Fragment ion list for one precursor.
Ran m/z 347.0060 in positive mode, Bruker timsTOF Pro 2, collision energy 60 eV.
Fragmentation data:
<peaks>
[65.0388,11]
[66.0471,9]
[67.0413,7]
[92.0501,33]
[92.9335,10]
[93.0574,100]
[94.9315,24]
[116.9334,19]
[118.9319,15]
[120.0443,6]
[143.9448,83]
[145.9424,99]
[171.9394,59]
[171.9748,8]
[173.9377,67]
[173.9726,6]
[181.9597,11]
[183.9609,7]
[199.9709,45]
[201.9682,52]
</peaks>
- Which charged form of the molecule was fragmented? [M+H]+
- Composition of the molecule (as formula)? C12H15BrN2O3S
- Structure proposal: CCn1cc(Br)cc1C(=O)NC1(C(=O)O)CCSC1
